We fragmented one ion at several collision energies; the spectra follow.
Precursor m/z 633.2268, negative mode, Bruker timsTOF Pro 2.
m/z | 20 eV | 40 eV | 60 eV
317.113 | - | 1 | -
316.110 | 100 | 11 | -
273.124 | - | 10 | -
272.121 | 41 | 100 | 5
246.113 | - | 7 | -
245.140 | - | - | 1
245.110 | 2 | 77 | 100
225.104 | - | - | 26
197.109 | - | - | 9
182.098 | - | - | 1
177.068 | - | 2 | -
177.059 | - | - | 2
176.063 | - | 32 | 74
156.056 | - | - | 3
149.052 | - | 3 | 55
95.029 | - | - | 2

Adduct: [2M-H]-
Fragments: 316.110 C16H15FN3O3-; 272.121 C15H15FN3O-; 176.063 C9H7FN3-
Formula: C16H16FN3O3
Smiles: O=C(O)C1(C(=O)Nc2cnn(-c3ccccc3F)c2)CCCC1
